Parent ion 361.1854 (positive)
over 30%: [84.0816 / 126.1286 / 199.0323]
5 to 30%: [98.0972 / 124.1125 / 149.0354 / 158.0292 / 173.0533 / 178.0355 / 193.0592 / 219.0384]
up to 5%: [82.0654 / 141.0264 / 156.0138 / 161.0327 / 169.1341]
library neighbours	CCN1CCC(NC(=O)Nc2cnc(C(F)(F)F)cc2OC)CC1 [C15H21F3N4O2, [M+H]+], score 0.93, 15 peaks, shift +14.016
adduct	[M+H]+
candidate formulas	C17H27F2N2O2P (+0.8 ppm), C16H23F3N4O2 (+2.3 ppm), C14H28N6OS2 (+4.2 ppm), C11H24ClF3N8 (+4.6 ppm); 62 CHNOPSFCl formulas within 10 ppm
formula	C16H23F3N4O2
precursor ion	C16H24F3N4O2+
fragments	199.0323 C8H5F2N2O2+, 126.1286 C8H16N+, 84.0816 C5H10N+
diagnostic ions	84.0816 = tetrahydropyridinium (piperidine type)
smiles	CCCN1CCC(NC(=O)Nc2cnc(C(F)(F)F)cc2OC)CC1
instrument	Bruker timsTOF Pro 2
collision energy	60 eV
ccs	187.8
